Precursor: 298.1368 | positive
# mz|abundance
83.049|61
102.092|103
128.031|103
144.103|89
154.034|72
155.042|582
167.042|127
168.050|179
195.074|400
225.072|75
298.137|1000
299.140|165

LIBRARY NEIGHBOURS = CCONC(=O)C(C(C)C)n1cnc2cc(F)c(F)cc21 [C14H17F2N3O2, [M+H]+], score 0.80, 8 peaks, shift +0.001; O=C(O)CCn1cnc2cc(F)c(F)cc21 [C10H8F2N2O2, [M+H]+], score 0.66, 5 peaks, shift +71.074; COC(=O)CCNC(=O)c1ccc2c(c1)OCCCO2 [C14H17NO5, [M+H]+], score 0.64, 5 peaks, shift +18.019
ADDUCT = [M+H]+
NEUTRAL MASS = 297.1289
CANDIDATE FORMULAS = C14H17F2N3O2 (+2.2 ppm), C11H24ClN3O2S (+5.9 ppm), C11H21F2N3O2S (-9.2 ppm); 24 CHNOPSFCl formulas within 10 ppm
FORMULA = C14H17F2N3O2
GROUPS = amide; benzene ring; imidazole; aryl fluoride
SMILES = CON(C)C(=O)C(C(C)C)n1cnc2cc(F)c(F)cc21
INSTRUMENT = Bruker timsTOF Pro 2
COLLISION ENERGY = stepped 20/40/60 eV
CCS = 163.4
